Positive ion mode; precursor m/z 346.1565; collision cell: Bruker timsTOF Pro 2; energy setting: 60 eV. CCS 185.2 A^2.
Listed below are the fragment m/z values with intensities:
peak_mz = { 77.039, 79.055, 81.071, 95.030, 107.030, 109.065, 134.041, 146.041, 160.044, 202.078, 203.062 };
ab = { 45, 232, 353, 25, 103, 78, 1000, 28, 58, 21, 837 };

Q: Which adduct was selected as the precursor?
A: [M+H]+
Q: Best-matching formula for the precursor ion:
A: C18H21FN3O3+
Q: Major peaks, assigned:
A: 203.062 C11H8FN2O+; 160.044 C9H5FN2+; 81.071 C6H9+; 77.039 C6H5+
Q: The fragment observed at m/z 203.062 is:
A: C11H8FN2O+
Q: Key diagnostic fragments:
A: 77.039 = phenyl
Q: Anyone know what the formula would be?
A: C18H20FN3O3
Q: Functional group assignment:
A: carboxylic acid, amide, benzene ring, pyrazole, aryl fluoride
Q: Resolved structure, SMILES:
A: Cn1nc(C(=O)NC2CCCCC2C(=O)O)cc1-c1ccc(F)cc1
Q: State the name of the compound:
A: rac-(1R,2S)-2-[5-(4-fluorophenyl)-1-methyl-1H-pyrazole-3-amido]cyclohexane-1-carboxylic acid
